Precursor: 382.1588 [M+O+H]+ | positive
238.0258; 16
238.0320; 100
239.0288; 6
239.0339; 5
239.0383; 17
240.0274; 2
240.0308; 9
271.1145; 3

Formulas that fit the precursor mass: C21H23N3OS (+1.2 ppm), C18H21F6N (-3.3 ppm), C17H29ClFNO2S (-7.0 ppm), C10H20F5N7O2 (-8.9 ppm); 67 CHNOPSFCl formulas within 10 ppm. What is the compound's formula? C21H23N3OS. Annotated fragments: 238.0320 C14H8NOS+. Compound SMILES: CN(C)C1CCCN(C(=O)c2ccccc2Sc2ccccc2C#N)C1. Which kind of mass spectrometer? Bruker timsTOF Pro 2. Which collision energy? 40 eV. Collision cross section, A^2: 183.9.
